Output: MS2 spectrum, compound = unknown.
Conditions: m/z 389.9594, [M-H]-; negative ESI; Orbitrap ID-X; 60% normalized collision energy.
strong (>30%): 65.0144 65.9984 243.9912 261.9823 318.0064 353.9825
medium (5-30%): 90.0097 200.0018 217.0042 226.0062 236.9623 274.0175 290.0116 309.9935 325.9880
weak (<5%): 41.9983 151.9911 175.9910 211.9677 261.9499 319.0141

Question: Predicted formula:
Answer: C17H8Cl3N3O2
Question: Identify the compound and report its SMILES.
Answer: N#CC(=C(O)c1ccc(Cl)cc1Cl)c1nc2cc(Cl)ccc2c(=O)[nH]1
Question: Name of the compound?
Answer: Ciliobrevin D
